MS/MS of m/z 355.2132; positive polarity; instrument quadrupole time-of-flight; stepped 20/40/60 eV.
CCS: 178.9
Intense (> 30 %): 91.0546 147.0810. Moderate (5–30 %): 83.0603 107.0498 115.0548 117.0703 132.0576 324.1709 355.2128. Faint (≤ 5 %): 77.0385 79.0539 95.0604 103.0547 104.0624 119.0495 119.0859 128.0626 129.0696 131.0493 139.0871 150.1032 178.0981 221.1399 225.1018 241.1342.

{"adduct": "[M+H]+", "formula": "C20H26N4O2", "precursor_ion": "C20H27N4O2+", "fragments": "147.0810 C10H11O+; 115.0548 C9H7+; 91.0546 C7H7+", "diagnostic_ions": "91.0546 = benzyl/tropylium", "smiles": "COc1ccccc1C=CCNC1CCC(=O)N(C)C1c1nccn1C", "name": "(5R,6R)-5-{[3-(2-methoxyphenyl)prop-2-en-1-yl]amino}-1-methyl-6-(1-methyl-1H-imidazol-2-yl)piperidin-2-one"}
